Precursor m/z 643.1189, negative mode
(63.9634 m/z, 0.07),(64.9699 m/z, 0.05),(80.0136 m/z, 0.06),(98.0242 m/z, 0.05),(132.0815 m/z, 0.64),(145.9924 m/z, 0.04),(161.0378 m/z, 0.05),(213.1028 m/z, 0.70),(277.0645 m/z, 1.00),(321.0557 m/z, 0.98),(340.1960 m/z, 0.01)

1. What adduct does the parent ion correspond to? [2M-H]-
2. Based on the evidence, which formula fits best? C14H14N2O5S
3. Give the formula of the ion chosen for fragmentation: C28H27N4O10S2-
4. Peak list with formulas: 132.0815 C9H10N-, 80.0136 C4H2NO-, 63.9634 O2S-
5. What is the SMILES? O=C(O)C1CCN(S(=O)(=O)Cc2ccon2)c2ccccc21
6. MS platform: Bruker timsTOF Pro 2
7. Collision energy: 20/40/60 eV combined
8. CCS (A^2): 230.4
